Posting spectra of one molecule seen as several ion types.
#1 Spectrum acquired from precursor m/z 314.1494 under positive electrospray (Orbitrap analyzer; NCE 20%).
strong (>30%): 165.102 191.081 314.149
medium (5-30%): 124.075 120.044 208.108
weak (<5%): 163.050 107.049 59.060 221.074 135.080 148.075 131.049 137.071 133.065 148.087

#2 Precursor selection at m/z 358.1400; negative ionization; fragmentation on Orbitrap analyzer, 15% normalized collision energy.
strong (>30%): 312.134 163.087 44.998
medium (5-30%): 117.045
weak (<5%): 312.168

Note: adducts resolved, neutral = 313.1421 from 314.1494 as [M+H]+, 313.1418 from 358.1400 as [M+HCOO]-.
Formula	C17H19N3O3
Fragments	from the [M+HCOO]- precursor, 312.134 C17H18N3O3-; 163.087 C9H11N2O-; 117.045 C7H5N2-
Smiles	CCOc1ccccc1C=NNC(=O)Nc1ccc(OC)cc1
